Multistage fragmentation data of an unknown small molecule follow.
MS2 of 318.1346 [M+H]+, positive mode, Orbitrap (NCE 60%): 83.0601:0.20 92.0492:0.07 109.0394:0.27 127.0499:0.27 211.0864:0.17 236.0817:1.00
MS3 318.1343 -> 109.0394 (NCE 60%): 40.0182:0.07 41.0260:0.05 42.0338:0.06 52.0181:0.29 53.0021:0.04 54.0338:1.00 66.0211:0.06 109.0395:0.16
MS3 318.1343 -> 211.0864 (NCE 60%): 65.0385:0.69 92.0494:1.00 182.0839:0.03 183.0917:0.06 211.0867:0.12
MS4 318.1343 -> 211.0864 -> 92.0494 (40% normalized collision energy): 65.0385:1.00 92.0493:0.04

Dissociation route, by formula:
C18H16N5O+ -(C13H11N3)-> C5H5N2O+
FORMULA: C18H15N5O
SMILES: Cn1ccc(C(=O)Nc2ccc(-c3nc4ccccc4[nH]3)cc2)n1
